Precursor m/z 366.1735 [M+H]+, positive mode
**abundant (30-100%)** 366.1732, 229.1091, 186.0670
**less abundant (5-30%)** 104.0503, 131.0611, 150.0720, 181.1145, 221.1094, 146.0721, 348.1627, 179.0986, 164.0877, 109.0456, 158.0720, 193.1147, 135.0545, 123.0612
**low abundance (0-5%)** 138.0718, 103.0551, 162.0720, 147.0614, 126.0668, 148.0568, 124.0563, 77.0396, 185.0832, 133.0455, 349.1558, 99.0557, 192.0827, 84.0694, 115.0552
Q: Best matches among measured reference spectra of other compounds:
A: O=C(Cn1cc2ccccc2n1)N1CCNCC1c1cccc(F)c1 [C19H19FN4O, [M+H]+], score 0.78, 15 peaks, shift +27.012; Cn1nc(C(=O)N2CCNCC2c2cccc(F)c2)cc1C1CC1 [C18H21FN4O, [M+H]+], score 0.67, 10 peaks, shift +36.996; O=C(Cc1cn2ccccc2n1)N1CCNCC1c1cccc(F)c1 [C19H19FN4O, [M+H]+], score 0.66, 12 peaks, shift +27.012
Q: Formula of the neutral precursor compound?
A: C20H20FN5O
Q: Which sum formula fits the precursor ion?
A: C20H21FN5O+
Q: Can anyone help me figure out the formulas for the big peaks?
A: 229.1091 C12H13N4O+, 186.0670 C10H8N3O+, 150.0720 C9H9FN+
Q: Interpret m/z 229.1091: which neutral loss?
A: C8H8FN
Q: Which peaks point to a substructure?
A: 109.0456 = fluorobenzyl
Q: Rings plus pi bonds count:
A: 13
Q: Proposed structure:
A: c1ccc(F)cc1C1CNCCN1C(=O)Cn1cnc(-c2ccccc2)n1
Q: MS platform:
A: Bruker timsTOF Pro 2
Q: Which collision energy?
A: stepped 20/40/60 eV
Q: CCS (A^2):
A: 192.0
